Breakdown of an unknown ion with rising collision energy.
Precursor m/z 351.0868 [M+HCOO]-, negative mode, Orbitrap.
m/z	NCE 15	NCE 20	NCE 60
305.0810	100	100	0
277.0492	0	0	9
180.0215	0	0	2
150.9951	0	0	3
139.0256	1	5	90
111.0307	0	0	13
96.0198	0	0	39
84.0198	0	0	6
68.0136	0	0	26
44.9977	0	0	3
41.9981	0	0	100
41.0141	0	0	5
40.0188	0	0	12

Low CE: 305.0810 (C14H14ClN4O2-) most intense. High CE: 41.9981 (CNO-) most intense.
Fragments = 305.0810 C14H14ClN4O2-; 139.0256 C4H3N4O2-; 111.0307 C3H3N4O-; 96.0198 C3H2N3O-; 41.9981 CNO-; 40.0188 C2H2N-
Formula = C14H15ClN4O2
Smiles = O=C(NCc1n[nH]c(=O)[nH]1)C1(c2cccc(Cl)c2)CCC1
